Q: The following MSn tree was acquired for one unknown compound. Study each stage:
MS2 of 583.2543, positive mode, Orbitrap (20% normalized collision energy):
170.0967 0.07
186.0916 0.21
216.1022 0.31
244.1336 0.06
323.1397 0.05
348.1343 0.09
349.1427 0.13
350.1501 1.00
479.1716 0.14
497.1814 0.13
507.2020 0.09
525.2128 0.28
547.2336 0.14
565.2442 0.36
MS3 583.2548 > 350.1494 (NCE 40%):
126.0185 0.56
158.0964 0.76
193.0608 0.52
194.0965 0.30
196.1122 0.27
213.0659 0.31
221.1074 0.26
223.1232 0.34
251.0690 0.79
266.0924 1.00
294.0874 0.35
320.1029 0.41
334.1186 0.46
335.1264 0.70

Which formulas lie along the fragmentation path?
C33H35N4O6+ -(C13H15NO3)-> C20H20N3O3+
{"adduct": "[M+H]+", "formula": "C33H34N4O6", "smiles": "COC1C2(O)C(=O)N3C=CC(C)(C)c4[nH]c5ccccc5c4C=C3C(=O)N2C23C(CO)C(C)(C)N2c2ccccc2C13O", "name": "Okaramine D"}
